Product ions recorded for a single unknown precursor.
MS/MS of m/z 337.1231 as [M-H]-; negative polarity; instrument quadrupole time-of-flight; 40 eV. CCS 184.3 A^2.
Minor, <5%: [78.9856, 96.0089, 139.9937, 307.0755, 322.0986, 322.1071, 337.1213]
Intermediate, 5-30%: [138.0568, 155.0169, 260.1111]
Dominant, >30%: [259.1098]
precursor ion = C16H21N2O4S-
formula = C16H22N2O4S
groups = amide, lactam, sulfone, benzene ring
smiles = CC(NC(=O)C1CCN(C)C(=O)C1)c1ccc(S(C)(=O)=O)cc1
name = N-[1-(4-methanesulfonylphenyl)ethyl]-1-methyl-2-oxopiperidine-4-carboxamide
